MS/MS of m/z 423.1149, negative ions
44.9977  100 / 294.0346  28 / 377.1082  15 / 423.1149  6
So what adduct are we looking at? [M+HCOO]-
What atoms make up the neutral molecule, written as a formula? C17H16F6N2O
Peak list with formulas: 377.1082 C17H15F6N2O-
Chemical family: Quinolines and derivatives / 4-quinolinemethanols
Proper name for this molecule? mefloquine
Annotated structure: OC(c1cc(C(F)(F)F)nc2c(C(F)(F)F)cccc12)C1CCCCN1
MS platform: Orbitrap ID-X
CE: 15% (normalized)
